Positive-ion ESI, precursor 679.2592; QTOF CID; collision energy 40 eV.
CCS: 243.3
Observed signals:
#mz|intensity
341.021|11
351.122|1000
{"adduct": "[2M+Na]+", "formula": "C17H17FN4O2", "fragments": "351.122 C17H17FN4NaO2+"}
